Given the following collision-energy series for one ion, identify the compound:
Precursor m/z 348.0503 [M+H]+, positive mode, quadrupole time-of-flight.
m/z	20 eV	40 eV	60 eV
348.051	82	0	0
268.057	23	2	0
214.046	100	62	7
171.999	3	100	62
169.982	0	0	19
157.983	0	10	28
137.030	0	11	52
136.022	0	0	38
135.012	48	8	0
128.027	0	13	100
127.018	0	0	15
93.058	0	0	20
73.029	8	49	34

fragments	268.057 C13H15ClNOS+; 214.046 C10H13ClNS+; 171.999 C7H7ClNS+; 169.982 C7H5ClNS+; 157.983 C6H5ClNS+; 137.030 C7H7NS+; 136.022 C7H6NS+; 135.012 C4H7O3S+
formula	C14H18ClNO3S2
smiles	CC1CCN(C(=O)CCS(C)(=O)=O)c2cc(Cl)ccc2S1
